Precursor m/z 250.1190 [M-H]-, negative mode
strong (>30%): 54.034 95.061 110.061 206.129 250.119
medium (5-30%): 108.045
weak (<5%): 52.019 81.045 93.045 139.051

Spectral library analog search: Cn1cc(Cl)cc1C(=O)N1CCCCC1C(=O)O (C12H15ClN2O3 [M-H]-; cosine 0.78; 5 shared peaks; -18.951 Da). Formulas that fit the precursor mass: C7H18ClN7O (+0.6 ppm), C12H17N3O3 (-2.8 ppm), C12H20ClF2N (+4.2 ppm); 4 CHNOPSFCl formulas within 5 ppm. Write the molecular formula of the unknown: C12H17N3O3. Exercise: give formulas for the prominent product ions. 206.129 C11H16N3O-; 110.061 C6H8NO-; 108.045 C6H6NO-; 95.061 C5H7N2-; 54.034 C3H4N-. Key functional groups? carboxylic acid; amide; piperidine; pyrazole. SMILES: Cc1cc(C(=O)N2CCCCC2C(=O)O)n(C)n1. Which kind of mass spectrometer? Orbitrap ID-X. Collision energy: merged NCE 20/30/60.
